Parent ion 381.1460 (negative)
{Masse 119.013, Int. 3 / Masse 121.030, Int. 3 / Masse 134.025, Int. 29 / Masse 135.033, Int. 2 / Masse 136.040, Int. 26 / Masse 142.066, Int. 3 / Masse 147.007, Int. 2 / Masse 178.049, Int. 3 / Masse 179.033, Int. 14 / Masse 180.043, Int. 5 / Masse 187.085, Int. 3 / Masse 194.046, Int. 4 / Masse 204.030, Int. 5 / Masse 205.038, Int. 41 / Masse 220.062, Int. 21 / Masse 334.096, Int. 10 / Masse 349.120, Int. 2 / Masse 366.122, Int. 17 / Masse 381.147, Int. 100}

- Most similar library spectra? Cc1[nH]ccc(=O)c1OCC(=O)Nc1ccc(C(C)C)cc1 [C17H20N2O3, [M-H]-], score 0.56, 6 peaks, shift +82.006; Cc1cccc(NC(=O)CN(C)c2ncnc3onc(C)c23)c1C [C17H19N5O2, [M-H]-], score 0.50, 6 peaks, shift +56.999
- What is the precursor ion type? [M-H]-
- Which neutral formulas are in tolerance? C21H22N2O5 (+1.1 ppm), C20H25F2O3P (+6.1 ppm), C13H24ClF5N4O (-6.8 ppm), C13H25Cl2FN8 (-8.0 ppm); 110 CHNOPSFCl formulas within 10 ppm
- Molecular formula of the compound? C21H22N2O5
- Write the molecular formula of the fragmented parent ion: C21H21N2O5-
- Assign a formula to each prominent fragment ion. 366.122 C20H18N2O5-, 334.096 C19H14N2O4-, 220.062 C11H10NO4-, 205.038 C10H7NO4-, 204.030 C10H6NO4-, 194.046 C9H8NO4-, 180.043 C9H8O4-, 179.033 C9H7O4-
- Canonical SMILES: O=C(CCc1c[nH]c2ccccc12)NC(C(=O)OC)c1ccc(OC)c(O)c1
- MS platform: Bruker timsTOF Pro 2
- CE: stepped 20/40/60 eV
- CCS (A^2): 208.5
